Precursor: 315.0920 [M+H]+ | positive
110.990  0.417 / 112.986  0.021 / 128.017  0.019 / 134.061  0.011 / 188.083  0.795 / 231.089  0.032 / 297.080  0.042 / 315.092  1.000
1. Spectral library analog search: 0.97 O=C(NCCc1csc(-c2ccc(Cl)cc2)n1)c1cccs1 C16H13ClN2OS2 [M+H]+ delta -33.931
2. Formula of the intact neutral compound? C15H14N4O2S
3. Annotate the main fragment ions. 297.080 C15H13N4OS+, 231.089 C11H11N4O2+, 188.083 C10H10N3O+, 110.990 C5H3OS+
4. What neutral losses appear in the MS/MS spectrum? H2O (water) to 297.080
5. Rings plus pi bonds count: 11
6. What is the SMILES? COc1ccc(-c2nc(CNC(=O)c3cccs3)n[nH]2)cc1
7. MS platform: Bruker timsTOF Pro 2
8. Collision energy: 20 eV
9. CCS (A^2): 175.4
